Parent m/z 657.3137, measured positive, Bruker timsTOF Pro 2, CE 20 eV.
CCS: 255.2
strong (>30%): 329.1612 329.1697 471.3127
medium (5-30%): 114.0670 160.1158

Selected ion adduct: [2M+H]+
Formula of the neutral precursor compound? C17H20N4O3
The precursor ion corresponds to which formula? C34H41N8O6+
Annotate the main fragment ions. 329.1612 C17H21N4O3+
Best-matching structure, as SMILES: COc1ccnc(N2CCN(C(=O)c3cc(C)nc(O)c3)CC2)c1
